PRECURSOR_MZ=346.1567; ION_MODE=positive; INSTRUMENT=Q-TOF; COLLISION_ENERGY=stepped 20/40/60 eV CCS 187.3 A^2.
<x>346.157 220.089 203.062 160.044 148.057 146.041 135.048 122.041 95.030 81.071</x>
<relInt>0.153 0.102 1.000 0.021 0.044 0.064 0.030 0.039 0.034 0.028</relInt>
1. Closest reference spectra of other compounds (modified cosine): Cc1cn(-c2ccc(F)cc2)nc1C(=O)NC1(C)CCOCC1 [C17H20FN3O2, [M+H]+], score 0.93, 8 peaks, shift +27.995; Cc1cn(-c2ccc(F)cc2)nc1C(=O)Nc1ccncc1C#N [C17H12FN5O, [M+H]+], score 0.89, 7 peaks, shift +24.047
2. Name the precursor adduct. [M+H]+
3. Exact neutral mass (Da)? 345.1489
4. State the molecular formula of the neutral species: C18H20FN3O3
5. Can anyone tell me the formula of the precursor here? C18H21FN3O3+
6. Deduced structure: Cc1cn(-c2ccc(F)cc2)nc1C(=O)NC1CCC(C(=O)O)CC1
